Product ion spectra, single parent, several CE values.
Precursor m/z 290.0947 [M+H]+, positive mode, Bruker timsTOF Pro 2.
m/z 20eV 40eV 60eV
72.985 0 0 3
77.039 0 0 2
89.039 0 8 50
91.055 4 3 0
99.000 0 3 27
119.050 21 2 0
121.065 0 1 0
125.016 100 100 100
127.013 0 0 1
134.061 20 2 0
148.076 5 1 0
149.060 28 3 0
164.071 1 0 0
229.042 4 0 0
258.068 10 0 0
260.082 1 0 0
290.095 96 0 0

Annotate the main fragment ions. 149.060 C9H9O2+; 134.061 C8H8NO+; 125.016 C7H6Cl+; 119.050 C8H7O+; 89.039 C7H5+. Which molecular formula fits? C16H16ClNO2. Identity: N-[(3-chlorophenyl)methyl]-3-(methoxymethyl)benzamide. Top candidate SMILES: c1(CNC(=O)c2cccc(COC)c2)cccc(Cl)c1.
